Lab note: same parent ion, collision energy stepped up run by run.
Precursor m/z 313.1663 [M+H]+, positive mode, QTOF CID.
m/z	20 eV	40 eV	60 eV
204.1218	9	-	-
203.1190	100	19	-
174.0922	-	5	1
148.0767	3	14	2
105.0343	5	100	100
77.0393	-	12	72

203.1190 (C12H15N2O+) dominates at low energy and 105.0343 (C7H5O+) at high energy.
Fragments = 203.1190 C12H15N2O+, 148.0767 C9H10NO+, 105.0343 C7H5O+, 77.0393 C6H5+
Formula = C17H20N4O2
Smiles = O=C(c1ccccc1)N1CCN(Cc2nc(C3CC3)no2)CC1
